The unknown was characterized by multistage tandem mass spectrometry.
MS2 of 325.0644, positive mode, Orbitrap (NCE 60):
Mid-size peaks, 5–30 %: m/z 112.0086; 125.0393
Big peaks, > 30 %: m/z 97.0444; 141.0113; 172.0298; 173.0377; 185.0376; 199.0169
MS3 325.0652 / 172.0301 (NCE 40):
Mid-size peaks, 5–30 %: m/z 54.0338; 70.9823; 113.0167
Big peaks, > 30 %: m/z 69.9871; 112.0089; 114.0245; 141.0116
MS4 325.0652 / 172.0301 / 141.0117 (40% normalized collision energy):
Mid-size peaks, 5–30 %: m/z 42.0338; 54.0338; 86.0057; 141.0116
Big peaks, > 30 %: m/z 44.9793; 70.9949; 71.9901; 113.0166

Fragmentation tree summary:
C14H14FN2O4S+, minus C8H6FO2 gives C6H8N2O2S+, minus CH3O gives C5H5N2OS+
Precursor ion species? [M+H]+. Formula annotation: C14H13FN2O4S. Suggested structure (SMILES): COC(=O)c1sc(NC(=O)COc2ccccc2F)nc1C.
